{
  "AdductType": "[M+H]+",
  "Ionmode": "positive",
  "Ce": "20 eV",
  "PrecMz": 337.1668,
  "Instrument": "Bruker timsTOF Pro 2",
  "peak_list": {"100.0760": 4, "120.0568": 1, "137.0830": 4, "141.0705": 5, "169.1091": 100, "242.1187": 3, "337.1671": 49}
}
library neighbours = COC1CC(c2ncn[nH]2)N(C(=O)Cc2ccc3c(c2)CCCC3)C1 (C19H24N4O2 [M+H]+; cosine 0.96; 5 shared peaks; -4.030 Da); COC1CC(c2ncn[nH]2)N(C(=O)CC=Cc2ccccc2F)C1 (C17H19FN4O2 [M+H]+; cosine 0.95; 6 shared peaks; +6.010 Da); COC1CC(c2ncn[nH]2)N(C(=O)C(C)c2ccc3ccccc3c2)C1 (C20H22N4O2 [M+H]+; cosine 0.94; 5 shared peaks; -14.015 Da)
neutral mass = 336.1586
formula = C19H20N4O2
smiles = COC1CC(c2ncn[nH]2)N(C(=O)Cc2cccc3ccccc23)C1
